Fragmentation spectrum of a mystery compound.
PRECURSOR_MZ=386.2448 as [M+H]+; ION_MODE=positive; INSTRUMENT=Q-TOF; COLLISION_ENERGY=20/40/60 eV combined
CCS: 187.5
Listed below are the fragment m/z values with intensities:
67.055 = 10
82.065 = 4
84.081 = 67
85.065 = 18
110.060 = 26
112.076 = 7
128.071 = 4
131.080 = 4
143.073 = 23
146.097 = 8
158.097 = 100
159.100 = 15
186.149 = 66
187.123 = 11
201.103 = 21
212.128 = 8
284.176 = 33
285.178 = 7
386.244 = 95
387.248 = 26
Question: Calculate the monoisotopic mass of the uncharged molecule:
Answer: 385.2365
Question: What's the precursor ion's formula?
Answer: C22H32N3O3+
Question: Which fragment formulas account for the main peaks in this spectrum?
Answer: 284.176 C17H22N3O+, 186.149 C10H20NO2+, 158.097 C11H12N+, 110.060 C6H8NO+, 84.081 C5H10N+
Question: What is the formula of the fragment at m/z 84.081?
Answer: C5H10N+
Question: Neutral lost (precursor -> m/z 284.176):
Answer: C5H10O2
Question: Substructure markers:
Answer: 84.081 = tetrahydropyridinium (piperidine type)
Question: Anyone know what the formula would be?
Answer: C22H31N3O3
Question: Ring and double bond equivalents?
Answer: 9
Question: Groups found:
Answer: urea; benzene ring; indole; piperidine
Question: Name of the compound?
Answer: N-[2-(4-methyl-1H-indol-3-yl)ethyl]-4-[(oxolan-2-yl)methoxy]piperidine-1-carboxamide
Question: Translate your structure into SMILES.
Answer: Cc1cccc2[nH]cc(CCNC(=O)N3CCC(OCC4CCCO4)CC3)c12
